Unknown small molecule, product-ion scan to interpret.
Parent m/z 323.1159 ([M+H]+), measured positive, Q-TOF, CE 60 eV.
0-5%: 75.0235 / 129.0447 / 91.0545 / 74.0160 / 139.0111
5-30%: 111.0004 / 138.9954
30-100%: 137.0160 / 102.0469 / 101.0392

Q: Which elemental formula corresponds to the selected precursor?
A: C16H20ClN2O3+
Q: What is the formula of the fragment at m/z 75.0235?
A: C6H3+
Q: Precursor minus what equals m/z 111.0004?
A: C10H16N2O3
Q: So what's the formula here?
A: C16H19ClN2O3
Q: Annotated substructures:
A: carboxylic acid, tertiary amine, benzene ring, aryl chloride
Q: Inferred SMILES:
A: Cc1nc(CN(CC(=O)O)C(C)C)oc1-c1ccc(Cl)cc1
Q: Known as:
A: 2-({[5-(4-chlorophenyl)-4-methyl-1,3-oxazol-2-yl]methyl}(propan-2-yl)amino)acetic acid
